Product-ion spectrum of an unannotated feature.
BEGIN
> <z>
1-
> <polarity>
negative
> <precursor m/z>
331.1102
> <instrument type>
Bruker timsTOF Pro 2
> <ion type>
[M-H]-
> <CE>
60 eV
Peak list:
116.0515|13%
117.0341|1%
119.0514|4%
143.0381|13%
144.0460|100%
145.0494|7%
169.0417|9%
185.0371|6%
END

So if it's [M-H]-, the molecule itself is 331.1102 + 1.0073 = 332.1175 Da.
Neutral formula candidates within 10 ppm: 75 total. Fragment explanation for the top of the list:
C17H17FN2O4 +0.7 ppm, 95%
C10H17FN8O2S -1.3 ppm, 94%
C13H16N8OS +2.1 ppm, 95%
C20H16N2O3 +4.2 ppm, 95%
Parsimony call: C20H16N2O3 (+4.2 ppm, RDBE 14) beats C17H17FN2O4, which covers the fragments equally but needs more heteroatom kinds.
My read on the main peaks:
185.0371 C10H5N2O2-, loss of C10H10O
169.0417 C10H5N2O-, loss of C10H10O2
144.0460 C9H6NO-, loss of C11H9NO2
143.0381 C9H5NO-, loss of C11H10NO2
116.0515 C8H6N-, loss of C12H9NO3
Compound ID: N-[1-(1-benzofuran-2-yl)ethyl]-1-oxo-1,2-dihydroisoquinoline-4-carboxamide; molecular formula C20H16N2O3; SMILES CC(NC(=O)c1c[nH]c(=O)c2ccccc12)c1cc2ccccc2o1
